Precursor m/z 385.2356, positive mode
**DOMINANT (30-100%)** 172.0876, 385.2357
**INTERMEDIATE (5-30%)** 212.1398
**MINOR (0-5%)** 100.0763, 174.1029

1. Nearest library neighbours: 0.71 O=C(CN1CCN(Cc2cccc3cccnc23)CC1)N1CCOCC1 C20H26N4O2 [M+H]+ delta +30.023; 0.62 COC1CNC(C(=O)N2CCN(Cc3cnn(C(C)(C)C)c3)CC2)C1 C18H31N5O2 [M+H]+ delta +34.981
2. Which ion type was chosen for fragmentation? [M+H]+
3. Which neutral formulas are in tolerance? C20H28N6O2 (+2.5 ppm), C24H32O4 (-4.5 ppm), C28H29F (+7.8 ppm); 53 CHNOPSFCl formulas within 10 ppm
4. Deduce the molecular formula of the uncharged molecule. C20H28N6O2
5. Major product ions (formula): 212.1398 C10H18N3O2+; 172.0876 C10H10N3+; 100.0763 C5H10NO+
6. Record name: 1-(4-{[1-methyl-3-(pyridin-3-yl)-1H-pyrazol-4-yl]methyl}piperazin-1-yl)-2-(morpholin-4-yl)ethan-1-one
7. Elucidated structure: Cn1cc(CN2CCN(C(=O)CN3CCOCC3)CC2)c(-c2cccnc2)n1
8. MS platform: Bruker timsTOF Pro 2
9. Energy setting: 20 eV
10. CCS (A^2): 186.7
